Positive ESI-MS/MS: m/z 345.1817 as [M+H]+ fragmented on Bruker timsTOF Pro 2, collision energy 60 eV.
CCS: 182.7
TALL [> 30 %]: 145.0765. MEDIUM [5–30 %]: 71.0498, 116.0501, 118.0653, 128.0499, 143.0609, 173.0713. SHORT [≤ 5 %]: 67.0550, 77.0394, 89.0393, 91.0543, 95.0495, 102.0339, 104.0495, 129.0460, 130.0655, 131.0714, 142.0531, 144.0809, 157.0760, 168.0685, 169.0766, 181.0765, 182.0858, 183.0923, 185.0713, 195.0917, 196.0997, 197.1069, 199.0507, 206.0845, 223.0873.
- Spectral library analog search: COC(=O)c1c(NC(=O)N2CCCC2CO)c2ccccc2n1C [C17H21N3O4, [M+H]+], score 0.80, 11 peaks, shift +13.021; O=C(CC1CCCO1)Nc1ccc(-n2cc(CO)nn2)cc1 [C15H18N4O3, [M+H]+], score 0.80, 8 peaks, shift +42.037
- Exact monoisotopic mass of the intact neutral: 344.1736
- what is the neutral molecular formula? C19H24N2O4
- Annotate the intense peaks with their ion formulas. 173.0713 C10H9N2O+; 145.0765 C9H9N2+; 143.0609 C9H7N2+; 128.0499 C9H6N+; 71.0498 C4H7O+
- Structure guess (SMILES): CCOC1CC(CC(=O)Nc2c(C(=O)OC)n(C)c3ccccc23)C1
